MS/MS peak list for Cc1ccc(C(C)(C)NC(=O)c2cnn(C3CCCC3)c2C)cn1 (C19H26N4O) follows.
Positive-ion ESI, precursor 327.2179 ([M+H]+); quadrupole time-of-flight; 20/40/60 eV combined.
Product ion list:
94.0655 [27.3] (C6H8N+), 106.0656 [11.7] (C7H8N+), 109.0401 [18.2] (C5H5N2O+), 126.0667 [5.3] (C5H8N3O+), 134.0970 [57.1] (C9H12N+), 177.1028 [3.6] (C10H13N2O+), 226.1216 [2.7], 241.1453 [2.8] (C14H17N4+), 259.1559 [14.6] (C14H19N4O+), 327.2189 [100.0] (C19H27N4O+)
